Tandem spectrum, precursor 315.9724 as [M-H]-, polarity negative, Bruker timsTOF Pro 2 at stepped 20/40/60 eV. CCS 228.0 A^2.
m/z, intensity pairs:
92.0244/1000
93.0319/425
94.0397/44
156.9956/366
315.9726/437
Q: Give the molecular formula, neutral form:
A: C11H9Cl2N3O2S
Q: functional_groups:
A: aniline nitrogen, sulfonamide, benzene ring, pyrimidine, aryl chloride
Q: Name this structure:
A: 1-(2,6-dichlorophenyl)-N-(pyrimidin-2-yl)methanesulfonamide
Q: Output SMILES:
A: O=S(=O)(Cc1c(Cl)cccc1Cl)Nc1ncccn1
